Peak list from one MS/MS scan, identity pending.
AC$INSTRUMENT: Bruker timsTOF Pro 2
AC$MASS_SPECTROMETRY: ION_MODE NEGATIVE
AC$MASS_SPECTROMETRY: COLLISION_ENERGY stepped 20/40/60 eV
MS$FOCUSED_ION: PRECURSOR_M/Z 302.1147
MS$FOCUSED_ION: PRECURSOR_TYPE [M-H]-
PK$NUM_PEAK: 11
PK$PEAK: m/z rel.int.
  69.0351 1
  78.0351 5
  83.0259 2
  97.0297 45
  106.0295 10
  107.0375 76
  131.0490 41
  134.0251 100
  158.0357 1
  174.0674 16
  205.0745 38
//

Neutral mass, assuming [M-H]-: 302.1147 + 1.0073 = 303.1220 Da.
How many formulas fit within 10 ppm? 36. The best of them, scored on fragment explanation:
C15H17N3O4 +0.2 ppm, 100%
C9H18N7O3P +3.6 ppm, 100%
C11H13N9O2 +9.1 ppm, 100%
Equally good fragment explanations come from C15H17N3O4 and C11H13N9O2. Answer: C15H17N3O4, with +0.2 ppm error and RDBE 9.
Fragment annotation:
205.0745 C11H11NO3-, loss of C4H5N2O
174.0674 C9H8N3O-, loss of C6H8O3
134.0251 C7H4NO2-, loss of C8H12N2O2
107.0375 C6H5NO-, loss of C9H11N2O3
97.0297 C5H5O2-, loss of C10H11N3O2
The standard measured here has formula C15H17N3O4 and structure Cc1nc(COc2ccc(NC(=O)C3(O)CCC3)cc2)no1.
